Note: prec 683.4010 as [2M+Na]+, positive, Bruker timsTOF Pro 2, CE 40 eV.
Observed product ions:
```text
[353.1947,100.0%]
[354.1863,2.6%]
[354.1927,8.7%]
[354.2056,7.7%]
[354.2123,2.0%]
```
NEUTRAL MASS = 330.2056
FORMULA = C18H26N4O2
SMILES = Cc1c(C2C(C(=O)NCC3=CCCCC3)CC(=O)N2C)cnn1C
